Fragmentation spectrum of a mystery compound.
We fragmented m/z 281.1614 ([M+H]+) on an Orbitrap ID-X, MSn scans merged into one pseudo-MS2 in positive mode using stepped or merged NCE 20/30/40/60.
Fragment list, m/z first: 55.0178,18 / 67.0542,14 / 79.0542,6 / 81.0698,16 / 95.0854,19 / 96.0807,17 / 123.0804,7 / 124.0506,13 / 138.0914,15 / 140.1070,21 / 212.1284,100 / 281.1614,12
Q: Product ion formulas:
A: 212.1284 C11H18NO3+; 140.1070 C8H14NO+; 96.0807 C6H10N+; 95.0854 C7H11+; 55.0178 C3H3O+
Q: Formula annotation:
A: C13H20N4O3
Q: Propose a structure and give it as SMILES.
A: O=C(O)CCC1CCCN(C(=O)CCn2cncn2)C1
